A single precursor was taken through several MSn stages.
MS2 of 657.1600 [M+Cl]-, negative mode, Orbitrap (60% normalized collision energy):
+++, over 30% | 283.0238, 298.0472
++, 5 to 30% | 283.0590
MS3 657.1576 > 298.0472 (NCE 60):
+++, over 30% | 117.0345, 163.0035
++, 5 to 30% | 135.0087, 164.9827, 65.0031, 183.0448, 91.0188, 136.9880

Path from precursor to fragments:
C29H34ClO15- -(C13H24ClO9)-> C16H10O6-
1. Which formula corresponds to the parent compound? C29H34O15
2. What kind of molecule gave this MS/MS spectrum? Flavonoids / Flavonoid glycosides
3. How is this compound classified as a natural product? Shikimates and Phenylpropanoids; Flavonoids; Flavones
4. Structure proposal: COc1ccc(-c2cc(=O)c3c(O)c(OC)c(OC4OC(COC5OC(C)C(O)C(O)C5O)C(O)C(O)C4O)cc3o2)cc1
5. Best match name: Pectolinarin
